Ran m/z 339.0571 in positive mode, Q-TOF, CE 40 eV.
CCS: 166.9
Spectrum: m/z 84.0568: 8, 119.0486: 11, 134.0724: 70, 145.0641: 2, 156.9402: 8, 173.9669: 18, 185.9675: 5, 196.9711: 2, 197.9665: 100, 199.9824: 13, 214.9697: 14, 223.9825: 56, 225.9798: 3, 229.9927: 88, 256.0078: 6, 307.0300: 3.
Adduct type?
[M+H]+
Write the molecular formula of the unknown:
C12H15BrN6O
Structure, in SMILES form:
COC1CC(c2nc(C)n[nH]2)N(c2ncc(Br)cn2)C1
